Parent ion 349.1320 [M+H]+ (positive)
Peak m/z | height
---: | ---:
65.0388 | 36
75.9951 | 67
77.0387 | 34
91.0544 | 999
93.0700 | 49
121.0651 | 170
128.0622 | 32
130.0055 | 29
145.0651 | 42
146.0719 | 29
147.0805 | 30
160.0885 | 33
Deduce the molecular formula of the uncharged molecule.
C18H21ClN2O3
Resolved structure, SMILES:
N1(C(=O)Cc2c(C)noc2Cl)CCCC1Cc1ccccc1OC
Instrument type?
Bruker timsTOF Pro 2
Energy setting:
60 eV
Collision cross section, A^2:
175.6
